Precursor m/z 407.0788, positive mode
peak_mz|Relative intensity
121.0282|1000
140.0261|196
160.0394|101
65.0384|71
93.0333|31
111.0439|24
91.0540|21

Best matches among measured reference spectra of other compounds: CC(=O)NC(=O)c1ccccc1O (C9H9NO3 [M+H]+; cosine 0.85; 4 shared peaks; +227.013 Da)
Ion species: [M+H]+
Monoisotopic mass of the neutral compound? 406.0720
Give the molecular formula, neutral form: C22H15ClN2O4
What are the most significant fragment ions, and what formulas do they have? 160.0394 C9H6NO2+; 140.0261 C7H7ClN+; 121.0282 C7H5O2+
Peaks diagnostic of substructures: 91.0540 = benzyl/tropylium
Count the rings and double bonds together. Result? 16
Functional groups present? amide, imide, phenol, benzene ring, aryl chloride
Structure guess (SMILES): C(c1cc(Cl)ccc1NC(=O)c1ccccc1O)N1C(=O)c2ccccc2C1=O
So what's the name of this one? CPPHA
Which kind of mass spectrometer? Orbitrap ID-X
Collision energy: NCE 60
